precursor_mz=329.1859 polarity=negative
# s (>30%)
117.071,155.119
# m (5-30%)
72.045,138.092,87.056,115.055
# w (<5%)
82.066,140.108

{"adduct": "[M-H]-", "neutral_mass": "330.1943", "formula": "C19H26N2O3", "fragments": "155.119 C8H15N2O-; 117.071 C9H9-; 72.045 C3H6NO-", "smiles": "CC(C(=O)NC1CCCC1)N1CC(C(=O)O)C(c2ccccc2)C1", "instrument": "Orbitrap ID-X", "collision_energy": "60% (normalized)"}
